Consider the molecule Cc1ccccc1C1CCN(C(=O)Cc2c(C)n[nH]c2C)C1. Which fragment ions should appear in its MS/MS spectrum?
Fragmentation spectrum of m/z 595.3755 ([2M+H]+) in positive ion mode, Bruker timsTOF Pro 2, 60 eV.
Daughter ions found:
- 30-100%: 298.188 162.128 [C11H16N+] 109.076 [C6H9N2+]
- 5-30%: 145.103 [C11H13+] 137.072 [C7H9N2O+]
- 0-5%: 117.069 [C9H9+] 105.070 [C8H9+]
